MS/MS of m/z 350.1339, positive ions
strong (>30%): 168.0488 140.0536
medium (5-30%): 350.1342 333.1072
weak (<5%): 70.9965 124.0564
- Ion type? [M+H]+
- Composition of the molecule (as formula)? C17H20FN3O2S
- Can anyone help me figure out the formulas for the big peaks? 333.1072 C17H18FN2O2S+; 124.0564 C7H7FN+
- Deduced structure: c1(CCC)nc(C)c(C(=O)N(CCC(N)=O)c2ccc(F)cc2)s1
- Instrument: Bruker timsTOF Pro 2
- Energy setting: 20/40/60 eV combined
- CCS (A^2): 179.6
